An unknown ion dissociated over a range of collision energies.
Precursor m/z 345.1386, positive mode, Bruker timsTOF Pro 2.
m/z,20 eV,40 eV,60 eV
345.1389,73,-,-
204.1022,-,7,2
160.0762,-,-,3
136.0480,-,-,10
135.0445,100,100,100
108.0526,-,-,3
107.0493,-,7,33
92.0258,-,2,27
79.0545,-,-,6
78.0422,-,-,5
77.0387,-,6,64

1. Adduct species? [M+H-H2O]+
2. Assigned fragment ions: 135.0445 C8H7O2+; 107.0493 C7H7O+; 92.0258 C4H2N3+; 77.0387 C6H5+
3. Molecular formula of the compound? C17H22N4O3S
4. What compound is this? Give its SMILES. CCOc1ccc(NC(=O)CSc2nc(C)cc(N)n2)cc1OCC
